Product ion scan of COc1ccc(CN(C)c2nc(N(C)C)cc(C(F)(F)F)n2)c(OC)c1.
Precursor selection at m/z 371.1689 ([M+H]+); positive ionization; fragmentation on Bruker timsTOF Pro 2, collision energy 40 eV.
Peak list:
BIG PEAKS (over 30%):
233.102 [C9H12F3N4+]
MID-SIZE PEAKS (5 to 30%):
151.076 [C9H11O2+]; 121.065 [C8H9O+]
SMALL PEAKS (up to 5%):
213.096; 190.059 [C7H7F3N3+]; 165.064
